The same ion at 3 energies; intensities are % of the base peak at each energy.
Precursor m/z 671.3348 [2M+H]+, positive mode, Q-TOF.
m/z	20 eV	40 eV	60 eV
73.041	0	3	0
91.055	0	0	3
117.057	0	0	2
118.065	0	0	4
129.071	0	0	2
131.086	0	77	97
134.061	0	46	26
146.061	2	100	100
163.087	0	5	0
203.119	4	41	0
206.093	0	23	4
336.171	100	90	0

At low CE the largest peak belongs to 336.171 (C20H22N3O2+); by high CE, 146.061 (C9H8NO+) is largest.
Major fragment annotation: 336.171 C20H22N3O2+; 206.093 C10H12N3O2+; 203.119 C12H15N2O+; 146.061 C9H8NO+; 134.061 C8H8NO+; 131.086 C10H11+. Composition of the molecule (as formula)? C20H21N3O2. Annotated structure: O=C1Cc2cc(CNC(=O)NC3CCCc4ccccc43)ccc2N1.
